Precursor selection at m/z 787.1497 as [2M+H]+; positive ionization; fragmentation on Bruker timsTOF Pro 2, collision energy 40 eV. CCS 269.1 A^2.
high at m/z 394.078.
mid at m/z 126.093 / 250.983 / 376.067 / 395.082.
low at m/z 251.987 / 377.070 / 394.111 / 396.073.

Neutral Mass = 393.0705
Formula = C18H19NO5S2
Fragments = 394.078 C18H20NO5S2+; 250.983 C11H7O3S2+; 126.093 C7H12NO+
Groups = carboxylic acid; amide; sulfone; benzene ring; piperidine; thiophene
Smiles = c1(C(=O)N2CCCC(C(=O)O)C2C)ccc(S(=O)(=O)c2ccccc2)s1
Name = rac-(2R,3R)-1-[5-(benzenesulfonyl)thiophene-2-carbonyl]-2-methylpiperidine-3-carboxylic acid
